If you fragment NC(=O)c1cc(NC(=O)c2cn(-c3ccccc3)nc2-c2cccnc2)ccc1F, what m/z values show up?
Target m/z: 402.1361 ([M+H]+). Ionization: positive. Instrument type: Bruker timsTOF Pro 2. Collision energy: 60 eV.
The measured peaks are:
104.050 5 = C7H6N+, 108.025 4 = C6H3FN+, 110.040 6 = C6H5FN+, 116.050 4, 138.035 8 = C7H5FNO+, 164.015 6 = C8H3FNO2+, 192.079 9, 193.079 5, 219.077 4, 220.087 14 = C14H10N3+, 221.089 9, 232.087 5 = C15H10N3+, 248.083 100, 355.099 6 = C21H12FN4O+, 357.114 6 = C21H14FN4O+
